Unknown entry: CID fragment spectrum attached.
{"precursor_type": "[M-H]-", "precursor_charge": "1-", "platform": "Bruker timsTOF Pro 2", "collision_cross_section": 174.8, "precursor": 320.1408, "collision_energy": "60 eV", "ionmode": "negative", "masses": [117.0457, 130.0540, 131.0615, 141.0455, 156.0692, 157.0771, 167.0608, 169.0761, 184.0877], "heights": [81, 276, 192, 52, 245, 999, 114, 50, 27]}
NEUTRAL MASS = 321.1477
PRECURSOR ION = C19H18N3O2-
FRAGMENTS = 167.0608 C11H7N2-; 157.0771 C10H9N2-; 156.0692 C10H8N2-; 131.0615 C8H7N2-; 130.0540 C8H6N2-
FORMULA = C19H19N3O2
RDBE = 12
GROUPS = amide, methoxy, benzene ring, pyrrolidine, imidazole
SMILES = COc1cccc(C(=O)N2CCCC2c2nc3ccccc3[nH]2)c1
